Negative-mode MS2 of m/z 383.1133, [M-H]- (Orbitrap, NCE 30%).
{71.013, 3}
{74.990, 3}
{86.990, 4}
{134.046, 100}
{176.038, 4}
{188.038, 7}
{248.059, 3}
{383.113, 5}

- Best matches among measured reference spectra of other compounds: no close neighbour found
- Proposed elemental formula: C14H20N6O5S
- Metabolite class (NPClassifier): Carbohydrates > Nucleosides
- What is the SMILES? Nc1ncnc2c1ncn2C1OC(CSCCC(N)C(=O)O)C(O)C1O
- What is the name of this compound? S-adenosylhomocysteine
